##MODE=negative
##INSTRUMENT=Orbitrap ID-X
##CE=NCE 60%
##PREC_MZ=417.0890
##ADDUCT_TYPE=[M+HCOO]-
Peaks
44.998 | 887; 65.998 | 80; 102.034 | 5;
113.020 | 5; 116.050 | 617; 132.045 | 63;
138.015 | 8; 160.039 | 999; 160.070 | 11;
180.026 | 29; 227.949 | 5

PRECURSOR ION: C20H15F2N2O6-
FRAGMENTS: 160.039 C9H6NO2-; 116.050 C8H6N-; 44.998 CHO2-
FORMULA: C19H14F2N2O4
GROUPS: ester; amide; benzene ring; aryl fluoride
SMILES: o1nc(COC(=O)CNC(=O)c2ccccc2)cc1-c1ccc(F)cc1F
